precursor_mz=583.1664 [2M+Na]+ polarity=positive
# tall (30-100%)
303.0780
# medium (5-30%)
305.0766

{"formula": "C13H16N2O3S", "instrument": "Bruker timsTOF Pro 2", "collision_energy": "20/40/60 eV combined", "ccs": "236.2"}
